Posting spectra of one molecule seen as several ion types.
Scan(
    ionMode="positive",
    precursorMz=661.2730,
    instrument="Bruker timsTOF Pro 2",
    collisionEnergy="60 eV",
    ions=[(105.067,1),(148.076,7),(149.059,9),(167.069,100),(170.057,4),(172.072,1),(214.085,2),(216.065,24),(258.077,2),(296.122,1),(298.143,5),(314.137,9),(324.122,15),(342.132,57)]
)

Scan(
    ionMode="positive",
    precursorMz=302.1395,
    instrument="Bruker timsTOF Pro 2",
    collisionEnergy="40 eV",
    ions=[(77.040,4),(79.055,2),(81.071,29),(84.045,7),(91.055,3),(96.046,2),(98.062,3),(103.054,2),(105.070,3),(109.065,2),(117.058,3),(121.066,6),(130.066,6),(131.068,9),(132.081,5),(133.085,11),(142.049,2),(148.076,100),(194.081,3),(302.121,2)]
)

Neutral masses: 319.1419 from 661.2730 as [2M+Na]+, 319.1428 from 302.1395 as [M+H-H2O]+.
- Formula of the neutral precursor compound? C17H21NO5
- Formula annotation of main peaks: from the [M+H-H2O]+ precursor, 148.076 C9H10NO+; 130.066 C9H8N+; 121.066 C8H9O+; 84.045 C4H6NO+; 81.071 C6H9+
- Proposed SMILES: O=C(O)C1c2ccccc2OCCN1C(=O)CC1(O)CCCC1
